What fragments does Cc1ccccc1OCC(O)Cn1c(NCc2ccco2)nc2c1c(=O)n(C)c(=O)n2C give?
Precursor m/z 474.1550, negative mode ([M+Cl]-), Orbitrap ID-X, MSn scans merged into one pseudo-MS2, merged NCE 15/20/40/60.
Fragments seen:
            Ion m/z  relative abundance          Annotation
===========================================================
            97.0293                   7
           106.0424                   3
           107.0501                 100              C7H7O-
           193.0601                   3           C7H7N5O2-
           206.0680                   2           C8H8N5O2-
           250.0941                   4         C10H12N5O3-
           438.1780                  18         C22H24N5O5-
